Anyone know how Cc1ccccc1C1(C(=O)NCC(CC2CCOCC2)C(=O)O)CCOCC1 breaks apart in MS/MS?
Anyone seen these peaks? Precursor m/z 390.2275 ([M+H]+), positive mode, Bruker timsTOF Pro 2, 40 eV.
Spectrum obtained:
intense: 105.071 [C8H9+]; 119.086 [C9H11+]; 131.086 [C10H11+]; 145.102 [C11H13+]; 157.102 [C12H13+]; 175.113 [C12H15O+]. moderate: 83.050 [C5H7O+]; 117.071 [C9H9+]; 129.070 [C10H9+]; 142.078 [C11H10+]; 147.081 [C10H11O+]. faint: 91.055 [C7H7+]; 107.086 [C8H11+]; 115.055 [C9H7+]; 130.078 [C10H10+]; 141.071 [C11H9+]; 147.118 [C11H15+].
Ion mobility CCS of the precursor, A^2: 192.7
